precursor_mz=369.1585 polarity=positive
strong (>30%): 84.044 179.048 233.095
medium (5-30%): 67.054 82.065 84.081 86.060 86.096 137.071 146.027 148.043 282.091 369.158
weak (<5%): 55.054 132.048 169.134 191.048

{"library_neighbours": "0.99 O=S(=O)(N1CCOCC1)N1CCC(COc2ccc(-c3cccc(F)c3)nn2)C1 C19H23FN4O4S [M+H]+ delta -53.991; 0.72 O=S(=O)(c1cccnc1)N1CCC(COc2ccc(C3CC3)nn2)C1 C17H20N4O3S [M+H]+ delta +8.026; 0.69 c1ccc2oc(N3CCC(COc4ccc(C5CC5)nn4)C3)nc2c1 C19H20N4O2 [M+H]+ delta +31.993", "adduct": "[M+H]+", "candidate_formulas": "C19H21ClN6 (-1.1 ppm), C16H24N4O4S (-1.6 ppm), C10H23F3N4O7 (-1.8 ppm); 40 CHNOPSFCl formulas within 5 ppm", "formula": "C16H24N4O4S", "precursor_ion": "C16H25N4O4S+", "rdbe": "7", "smiles": "O=S(=O)(N1CCOCC1)N1CCC(COc2ccc(C3CC3)nn2)C1", "instrument": "Orbitrap ID-X", "collision_energy": "30% (normalized)"}
